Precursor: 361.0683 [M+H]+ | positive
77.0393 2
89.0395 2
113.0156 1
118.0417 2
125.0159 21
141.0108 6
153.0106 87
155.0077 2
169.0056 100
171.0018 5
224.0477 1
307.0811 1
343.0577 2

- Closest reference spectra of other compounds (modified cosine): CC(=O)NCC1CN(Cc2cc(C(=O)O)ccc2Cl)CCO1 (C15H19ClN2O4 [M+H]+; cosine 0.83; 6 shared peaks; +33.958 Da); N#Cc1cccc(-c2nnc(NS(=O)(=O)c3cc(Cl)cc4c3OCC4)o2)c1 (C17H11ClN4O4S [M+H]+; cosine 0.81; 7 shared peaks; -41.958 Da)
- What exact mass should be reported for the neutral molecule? 360.0601
- Predicted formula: C14H12ClF3N4O2
- Assigned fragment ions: 169.0056 C8H6ClO2+; 153.0106 C8H6ClO+
- Anyone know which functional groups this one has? carboxylic acid, tertiary amine, benzene ring, trifluoromethyl, aryl chloride
- Structure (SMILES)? O=C(O)c1ccc(Cl)c(CN2CCn3c(nnc3C(F)(F)F)C2)c1
- Name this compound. 4-chloro-3-{[3-(trifluoromethyl)-5H,6H,7H,8H-[1,2,4]triazolo[4,3-a]pyrazin-7-yl]methyl}benzoic acid
- MS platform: Bruker timsTOF Pro 2
- Energy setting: 40 eV
- Collision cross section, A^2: 168.5
